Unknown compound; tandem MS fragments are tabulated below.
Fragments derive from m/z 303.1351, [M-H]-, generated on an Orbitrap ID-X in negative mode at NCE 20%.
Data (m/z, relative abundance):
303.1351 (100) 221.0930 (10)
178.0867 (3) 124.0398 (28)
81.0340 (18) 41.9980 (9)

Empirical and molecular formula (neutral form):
C16H20N2O4
Identify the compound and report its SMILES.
Cc1occc1C(=O)NCCCCNC(=O)c1ccoc1C
